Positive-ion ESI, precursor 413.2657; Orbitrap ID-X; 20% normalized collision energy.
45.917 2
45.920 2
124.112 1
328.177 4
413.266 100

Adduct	[M+H]+
Neutral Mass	412.2587
Candidate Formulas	C22H32N6O2 (-0.6 ppm), C19H41O7P (-1.4 ppm), C19H33FN6O3 (-3.4 ppm), C20H37N4O3P (-4.6 ppm), C16H37ClN6O4 (+4.7 ppm); 30 CHNOPSFCl formulas within 5 ppm
Formula	C22H32N6O2
Fragments	328.177 C17H22N5O2+
Groups	amide, tertiary amine, pyridine, piperidine, morpholine, pyrimidine
Smiles	Cc1cc(C)c2c(N3CCOCC3)nc(C(=O)NCCCN3CCCCC3)nc2n1
